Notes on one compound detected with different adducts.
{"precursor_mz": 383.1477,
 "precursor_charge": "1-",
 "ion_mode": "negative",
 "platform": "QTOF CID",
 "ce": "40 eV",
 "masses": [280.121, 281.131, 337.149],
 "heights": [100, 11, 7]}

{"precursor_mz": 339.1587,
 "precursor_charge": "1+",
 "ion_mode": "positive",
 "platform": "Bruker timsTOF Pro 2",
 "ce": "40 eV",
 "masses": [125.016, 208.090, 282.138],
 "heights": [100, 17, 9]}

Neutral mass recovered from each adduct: 338.1495 from 383.1477 as [M+HCOO]-; 338.1514 from 339.1587 as [M+H]+.
{"formula": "C16H23ClN4O2", "fragments": "from the [M+HCOO]- precursor, 280.121 C14H19ClN3O-", "smiles": "NCC(=O)NCC(=O)NC1CCN(Cc2ccc(Cl)cc2)CC1"}
